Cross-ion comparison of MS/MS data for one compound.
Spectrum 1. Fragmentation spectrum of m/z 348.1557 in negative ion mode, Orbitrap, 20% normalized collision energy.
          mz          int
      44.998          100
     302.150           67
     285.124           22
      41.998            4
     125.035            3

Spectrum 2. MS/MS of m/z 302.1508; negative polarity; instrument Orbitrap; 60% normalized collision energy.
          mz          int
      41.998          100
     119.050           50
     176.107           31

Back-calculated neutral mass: 303.1575 from 348.1557 as [M+HCOO]-; 303.1581 from 302.1508 as [M-H]-.
Q: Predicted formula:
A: C16H21N3O3
Q: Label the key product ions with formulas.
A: from the [M+HCOO]- precursor, 302.150 C16H20N3O3-; 285.124 C16H17N2O3-; 125.035 C5H5N2O2-; 41.998 CNO-
Q: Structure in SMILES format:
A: NC(=O)NC1(C(=O)N2CCC(c3ccc(O)cc3)CC2)CC1
